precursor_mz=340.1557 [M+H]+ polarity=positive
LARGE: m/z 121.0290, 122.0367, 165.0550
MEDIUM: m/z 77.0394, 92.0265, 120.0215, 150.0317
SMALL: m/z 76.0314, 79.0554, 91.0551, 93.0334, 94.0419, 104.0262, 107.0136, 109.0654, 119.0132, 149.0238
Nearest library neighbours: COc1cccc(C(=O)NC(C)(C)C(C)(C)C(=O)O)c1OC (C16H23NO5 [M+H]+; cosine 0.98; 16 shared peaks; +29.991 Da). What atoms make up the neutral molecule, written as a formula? C20H21NO4. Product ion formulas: 165.0550 C9H9O3+; 149.0238 C8H5O3+; 122.0367 C7H6O2+; 121.0290 C7H5O2+; 120.0215 C7H4O2+; 107.0136 C6H3O2+; 92.0265 C6H4O+; 77.0394 C6H5+. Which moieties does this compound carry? amide; methoxy; benzene ring; pyrrolidine. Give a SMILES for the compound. c1(OC)cccc(C(=O)N2CCC3(C2)OCc2ccccc23)c1OC. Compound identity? 1'-(2,3-dimethoxybenzoyl)-3H-spiro[2-benzofuran-1,3'-pyrrolidine]. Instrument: Bruker timsTOF Pro 2. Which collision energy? 60 eV. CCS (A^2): 274.6.
